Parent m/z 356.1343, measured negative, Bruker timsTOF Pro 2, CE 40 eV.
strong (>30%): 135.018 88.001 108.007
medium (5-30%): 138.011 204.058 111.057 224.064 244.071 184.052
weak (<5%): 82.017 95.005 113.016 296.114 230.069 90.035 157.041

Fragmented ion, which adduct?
[M-H]-
Molecular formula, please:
C15H18F3N5O2
What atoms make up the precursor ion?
C15H17F3N5O2-
Peak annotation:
204.058 C10H7FN3O-; 138.011 C5HFN3O-; 135.018 C4H2F3N2-
Can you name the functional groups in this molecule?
amide, pyrazole, trifluoromethyl
Inferred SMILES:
C1(NC(=O)c2[nH]ncc2C(F)(F)F)CCCC1Oc1cnn(CC)c1
